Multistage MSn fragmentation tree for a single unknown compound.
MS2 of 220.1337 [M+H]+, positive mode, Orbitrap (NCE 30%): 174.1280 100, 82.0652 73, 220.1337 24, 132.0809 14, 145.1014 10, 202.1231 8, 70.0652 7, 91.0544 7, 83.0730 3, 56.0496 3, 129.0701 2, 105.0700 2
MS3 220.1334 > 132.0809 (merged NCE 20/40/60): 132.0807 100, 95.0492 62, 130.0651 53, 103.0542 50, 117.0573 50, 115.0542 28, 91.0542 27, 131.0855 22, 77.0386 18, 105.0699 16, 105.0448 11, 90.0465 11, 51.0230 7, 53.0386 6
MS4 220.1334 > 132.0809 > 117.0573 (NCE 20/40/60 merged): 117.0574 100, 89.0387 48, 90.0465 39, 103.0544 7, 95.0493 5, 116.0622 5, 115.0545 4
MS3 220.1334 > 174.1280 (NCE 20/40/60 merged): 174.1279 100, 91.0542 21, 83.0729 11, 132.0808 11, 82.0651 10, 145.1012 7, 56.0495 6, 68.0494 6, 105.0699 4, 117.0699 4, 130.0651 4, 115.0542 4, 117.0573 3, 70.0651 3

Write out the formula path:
C13H18NO2+ -(CH2O2)-> C12H16N+
What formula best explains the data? C13H17NO2
What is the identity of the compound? a-Phenyl-4-piperidineacetic acid
Suggested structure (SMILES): O=C(O)C(c1ccccc1)C1CCNCC1
